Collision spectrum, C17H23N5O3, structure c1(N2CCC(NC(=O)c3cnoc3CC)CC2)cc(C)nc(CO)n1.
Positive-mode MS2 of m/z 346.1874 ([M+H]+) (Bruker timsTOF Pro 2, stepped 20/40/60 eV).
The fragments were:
strong (>30%): 223.1557 [C11H19N4O+]
medium (5-30%): 346.1873 [C17H24N5O3+] 206.1288 [C11H16N3O+] 152.0823 [C7H10N3O+] 150.1028 [C8H12N3+] 82.0650 [C5H8N+]
weak (<5%): 188.1184 [C11H14N3+] 107.0605 [C6H7N2+]
Ion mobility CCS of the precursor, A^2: 183.5
